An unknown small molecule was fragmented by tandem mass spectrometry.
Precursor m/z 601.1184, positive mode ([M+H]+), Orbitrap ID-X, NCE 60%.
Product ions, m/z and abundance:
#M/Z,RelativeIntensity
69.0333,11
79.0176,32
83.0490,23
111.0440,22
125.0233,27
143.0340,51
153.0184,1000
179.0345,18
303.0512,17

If [M+H]+ is correct, the neutral compound is 601.1184 - 1.0073 = 600.1111 Da.
5 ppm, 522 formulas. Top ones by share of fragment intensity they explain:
C18H22F2N6O15 0.0 ppm, 100%
C24H28F4O9S2 +0.1 ppm, 100%
C26H20N10O4S2 +0.1 ppm, 100%
C26H26F2O12S -0.3 ppm, 100%
C28H24O15 -0.7 ppm, 100%
Rather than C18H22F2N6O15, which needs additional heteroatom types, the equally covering C28H24O15 is selected (-0.7 ppm, RDBE 17).
What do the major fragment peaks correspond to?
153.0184 C7H5O4+, loss of C21H20O11; flavonoid A-ring RDA ion (1,3A+)
143.0340 C6H7O4+, loss of C22H18O11
79.0176 C5H3O+, loss of C23H22O14
Here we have 2''-O-Galloylquercitrin, C28H24O15, whose SMILES is CC1OC(Oc2c(-c3ccc(O)c(O)c3)oc3cc(O)cc(O)c3c2=O)C(OC(=O)c2cc(O)c(O)c(O)c2)C(O)C1O.
Natural-product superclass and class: Shikimates and Phenylpropanoids > Flavonoids > Flavonols
Organism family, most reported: Polygonaceae
